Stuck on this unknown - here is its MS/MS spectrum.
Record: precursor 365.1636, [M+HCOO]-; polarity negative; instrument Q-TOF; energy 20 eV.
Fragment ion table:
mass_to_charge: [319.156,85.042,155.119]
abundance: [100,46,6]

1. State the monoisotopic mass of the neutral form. 320.1649
2. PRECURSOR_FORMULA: C17H22FN4O4-
3. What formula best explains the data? C16H21FN4O2
4. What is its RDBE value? 8
5. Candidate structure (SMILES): CC(NC(=O)NC(C)C(C)C)c1nc(-c2ccc(F)cc2)no1
6. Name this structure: 1-{1-[3-(4-fluorophenyl)-1,2,4-oxadiazol-5-yl]ethyl}-3-(3-methylbutan-2-yl)urea
